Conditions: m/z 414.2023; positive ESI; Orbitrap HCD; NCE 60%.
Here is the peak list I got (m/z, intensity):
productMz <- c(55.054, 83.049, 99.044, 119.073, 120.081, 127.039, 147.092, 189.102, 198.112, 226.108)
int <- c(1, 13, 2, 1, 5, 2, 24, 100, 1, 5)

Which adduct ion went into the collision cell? [M+H]+. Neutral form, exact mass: 413.1951. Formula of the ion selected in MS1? C22H28N3O5+. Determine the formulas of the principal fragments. 226.108 C11H16NO4+, 189.102 C11H13N2O+, 147.092 C9H11N2+, 120.081 C8H10N+, 83.049 C5H7O+. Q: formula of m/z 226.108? C11H16NO4+. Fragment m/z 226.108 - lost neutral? C11H12N2O. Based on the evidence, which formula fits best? C22H27N3O5. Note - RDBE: 11. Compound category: Azaspirodecane derivatives. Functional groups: amide; lactam; benzene ring; piperidine. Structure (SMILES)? CC(=O)N1CCc2cc(N3CC(C(=O)N4CCC5(CC4)OCCO5)CC3=O)ccc21. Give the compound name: 1-(1-ACETYL-2,3-DIHYDRO-1H-INDOL-5-YL)-4-{1,4-DIOXA-8-AZASPIRO[4.5]DECANE-8-CARBONYL}PYRROLIDIN-2-ONE.
